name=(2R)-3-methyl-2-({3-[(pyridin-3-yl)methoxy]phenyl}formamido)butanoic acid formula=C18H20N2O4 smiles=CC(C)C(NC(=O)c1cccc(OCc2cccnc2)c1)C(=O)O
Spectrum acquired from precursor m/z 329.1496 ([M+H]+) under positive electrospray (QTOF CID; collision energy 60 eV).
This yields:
INTENSE, above 30% of base peak | 92.051 [C6H6N+]
MODERATE, 5-30% | 156.081 [C11H10N+], 154.066 [C11H8N+], 128.063, 129.071, 167.074 [C12H9N+], 183.069 [C12H9NO+]
FAINT, below 5% | 166.066 [C12H8N+], 130.066, 117.058, 127.055, 184.076 [C12H10NO+]
Ion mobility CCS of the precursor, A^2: 173.0
